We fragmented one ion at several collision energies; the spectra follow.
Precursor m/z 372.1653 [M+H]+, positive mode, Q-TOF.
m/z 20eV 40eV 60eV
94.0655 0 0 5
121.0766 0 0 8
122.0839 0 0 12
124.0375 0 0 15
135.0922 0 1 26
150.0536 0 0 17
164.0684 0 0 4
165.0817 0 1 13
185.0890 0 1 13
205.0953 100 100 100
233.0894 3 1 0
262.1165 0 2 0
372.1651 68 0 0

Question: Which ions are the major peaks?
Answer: 205.0953 C9H12F3N2+; 185.0890 C9H11F2N2+; 165.0817 C9H10FN2+
Question: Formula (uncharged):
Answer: C16H20F3N5O2
Question: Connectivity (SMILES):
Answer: Cc1nn(CC(F)(F)F)c(C)c1C(C)C(=O)NCc1nc(C2CC2)no1
